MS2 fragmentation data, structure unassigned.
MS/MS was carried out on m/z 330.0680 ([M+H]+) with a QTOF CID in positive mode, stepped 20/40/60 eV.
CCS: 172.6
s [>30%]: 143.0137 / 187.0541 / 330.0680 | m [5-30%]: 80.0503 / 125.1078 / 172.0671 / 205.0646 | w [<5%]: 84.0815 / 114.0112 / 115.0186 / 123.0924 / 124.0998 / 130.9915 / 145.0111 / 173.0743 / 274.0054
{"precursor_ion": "C13H17ClN3O3S+", "neutral_losses": "C4H8 (butene) to 274.0054", "formula": "C13H16ClN3O3S", "rdbe": "7", "smiles": "CC(C)Cn1cnc(S(=O)(=O)Nc2cc(O)ccc2Cl)c1"}
